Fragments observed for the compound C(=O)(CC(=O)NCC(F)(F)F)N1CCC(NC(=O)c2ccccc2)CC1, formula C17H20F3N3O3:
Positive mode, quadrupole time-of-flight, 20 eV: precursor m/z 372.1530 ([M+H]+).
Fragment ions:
84.0813 20 C5H10N+
105.0341 403 C7H5O+
205.1341 404 C12H17N2O+
231.1139 238
250.1172 59 C10H15F3N3O+
251.1008 60 C10H14F3N2O2+
273.1243 574 C15H17N2O3+
372.1539 999 C17H21F3N3O3+
